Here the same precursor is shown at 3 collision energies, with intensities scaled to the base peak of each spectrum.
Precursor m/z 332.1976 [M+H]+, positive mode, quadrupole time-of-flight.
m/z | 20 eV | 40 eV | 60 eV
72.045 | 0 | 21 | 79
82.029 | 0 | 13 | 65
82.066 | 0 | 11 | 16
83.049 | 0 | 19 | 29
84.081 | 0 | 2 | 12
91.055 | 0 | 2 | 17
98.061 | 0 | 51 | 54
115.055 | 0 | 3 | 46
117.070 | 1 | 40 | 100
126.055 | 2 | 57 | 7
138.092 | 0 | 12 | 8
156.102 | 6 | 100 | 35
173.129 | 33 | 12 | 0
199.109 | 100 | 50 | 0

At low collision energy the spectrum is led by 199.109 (C9H15N2O3+); at high energy, 117.070 (C9H9+) takes over.
formula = C18H25N3O3
smiles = CN(C)C(=O)C1CCC(CNC(=O)NC2Cc3ccccc3C2)O1
